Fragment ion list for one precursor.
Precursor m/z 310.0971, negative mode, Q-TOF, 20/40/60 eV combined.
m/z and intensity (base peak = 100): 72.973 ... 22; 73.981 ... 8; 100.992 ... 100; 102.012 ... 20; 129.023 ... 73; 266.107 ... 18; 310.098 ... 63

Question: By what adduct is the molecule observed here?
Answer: [M-H]-
Question: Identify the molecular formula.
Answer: C14H18ClN3O3
Question: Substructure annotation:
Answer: carboxylic acid, amide, pyrrolidine, pyrazole, aryl chloride
Question: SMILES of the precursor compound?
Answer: CCn1ncc(Cl)c1C(=O)N1CC(C(=O)O)C(C2CC2)C1
Question: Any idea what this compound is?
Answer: rac-(3R,4R)-1-(4-chloro-1-ethyl-1H-pyrazole-5-carbonyl)-4-cyclopropylpyrrolidine-3-carboxylic acid
